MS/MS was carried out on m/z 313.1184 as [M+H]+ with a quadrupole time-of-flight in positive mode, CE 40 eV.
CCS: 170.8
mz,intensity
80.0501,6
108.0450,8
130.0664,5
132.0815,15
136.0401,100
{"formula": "C17H16N2O4", "smiles": "Cc1ccc(C(=O)N2Cc3ccccc3CC2C(=O)O)c(=O)[nH]1", "name": "2-(6-methyl-2-oxo-1,2-dihydropyridine-3-carbonyl)-1,2,3,4-tetrahydroisoquinoline-3-carboxylic acid"}
